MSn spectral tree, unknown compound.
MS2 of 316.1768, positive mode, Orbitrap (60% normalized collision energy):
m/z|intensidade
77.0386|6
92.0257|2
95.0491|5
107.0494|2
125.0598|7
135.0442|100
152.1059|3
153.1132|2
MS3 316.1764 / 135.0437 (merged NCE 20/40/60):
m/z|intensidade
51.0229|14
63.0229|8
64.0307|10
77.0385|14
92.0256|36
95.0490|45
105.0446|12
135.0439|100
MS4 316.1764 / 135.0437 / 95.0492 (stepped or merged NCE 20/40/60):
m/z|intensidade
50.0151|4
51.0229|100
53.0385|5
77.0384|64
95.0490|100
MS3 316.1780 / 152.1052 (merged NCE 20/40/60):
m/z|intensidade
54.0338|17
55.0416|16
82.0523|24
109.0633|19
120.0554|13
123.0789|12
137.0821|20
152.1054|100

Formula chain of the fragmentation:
C16H22N5O2+, minus C8H15N5 gives C8H7O2+, minus C2O gives C6H7O+
C16H22N5O2+, minus C9H10NO2 gives C7H12N4+
Precursor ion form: [M+H]+
Identify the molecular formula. C16H21N5O2
Write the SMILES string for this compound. COc1ccc(C(=O)Nc2cnc(N(C)C)nc2N(C)C)cc1
